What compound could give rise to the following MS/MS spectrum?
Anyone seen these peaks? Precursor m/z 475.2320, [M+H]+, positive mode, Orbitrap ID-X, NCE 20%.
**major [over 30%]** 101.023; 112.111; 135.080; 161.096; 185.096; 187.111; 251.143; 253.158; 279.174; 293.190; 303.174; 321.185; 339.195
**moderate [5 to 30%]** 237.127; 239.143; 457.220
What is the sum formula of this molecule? C26H34O8
What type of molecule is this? Steroids and steroid derivatives / Pregnane steroids
2D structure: CC1CC2C(C(O)CC3(C)C2CCC3(O)C(=O)COC(=O)CCC(=O)O)C2(C)C=CC(=O)C=C12
Which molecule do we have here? Methylprednisolone hemisuccinate
